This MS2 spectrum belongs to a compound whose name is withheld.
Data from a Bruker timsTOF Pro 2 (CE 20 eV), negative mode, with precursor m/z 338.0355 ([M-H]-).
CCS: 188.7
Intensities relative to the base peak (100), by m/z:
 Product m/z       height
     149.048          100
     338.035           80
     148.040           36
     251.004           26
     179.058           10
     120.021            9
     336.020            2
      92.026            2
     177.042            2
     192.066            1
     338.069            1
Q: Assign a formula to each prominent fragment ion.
251.004 C13H9Cl2O-; 179.058 C9H9NO3-; 149.048 C8H7NO2-; 148.040 C8H6NO2-
MolecularFormula:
C16H15Cl2NO3
Predicted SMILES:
O=C(NCCO)c1ccc(OCc2ccc(Cl)c(Cl)c2)cc1
